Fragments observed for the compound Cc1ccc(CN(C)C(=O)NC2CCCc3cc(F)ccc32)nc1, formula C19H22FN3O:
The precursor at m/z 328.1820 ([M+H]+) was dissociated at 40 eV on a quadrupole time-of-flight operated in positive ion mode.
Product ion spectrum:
77.0387:37[C6H5+] 79.0545:31 94.0655:34[C6H8N+] 106.0653:999[C7H8N+] 109.0451:170[C7H6F+] 134.0531:32[C9H7F+] 137.1077:945[C8H13N2+] 147.0611:27[C10H8F+] 149.0767:984[C10H10F+]
Ion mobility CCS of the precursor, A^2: 183.4
